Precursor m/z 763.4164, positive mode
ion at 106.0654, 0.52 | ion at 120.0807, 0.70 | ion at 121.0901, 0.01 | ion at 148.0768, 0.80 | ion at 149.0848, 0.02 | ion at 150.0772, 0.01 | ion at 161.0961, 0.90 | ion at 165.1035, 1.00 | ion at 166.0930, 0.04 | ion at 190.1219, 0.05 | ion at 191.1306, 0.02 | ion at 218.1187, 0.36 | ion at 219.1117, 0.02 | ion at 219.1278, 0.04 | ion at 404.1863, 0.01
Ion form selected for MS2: [2M+H]+
What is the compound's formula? C22H27N3O3
Deduce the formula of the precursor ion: C44H55N6O6+
Annotated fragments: 165.1035 C9H13N2O+; 161.0961 C11H13O+; 148.0768 C9H10NO+
Give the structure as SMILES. CNC(=O)C(NC(=O)CNC(=O)c1ccc(C(C)(C)C)cc1)c1ccccc1
Instrument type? Bruker timsTOF Pro 2
Collision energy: 60 eV
CCS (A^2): 288.8
